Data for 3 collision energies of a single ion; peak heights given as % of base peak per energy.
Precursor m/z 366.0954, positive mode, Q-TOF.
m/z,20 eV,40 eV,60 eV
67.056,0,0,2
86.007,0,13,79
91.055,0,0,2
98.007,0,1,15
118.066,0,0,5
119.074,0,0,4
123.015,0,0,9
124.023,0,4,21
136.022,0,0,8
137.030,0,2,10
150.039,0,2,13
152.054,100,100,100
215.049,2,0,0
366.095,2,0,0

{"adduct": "[M+H]+", "formula": "C16H19N3O3S2", "name": "N-methyl-4-{[1-(1,3-thiazol-2-yl)cyclopentyl]sulfamoyl}benzamide", "smiles": "CNC(=O)c1ccc(S(=O)(=O)NC2(c3nccs3)CCCC2)cc1"}
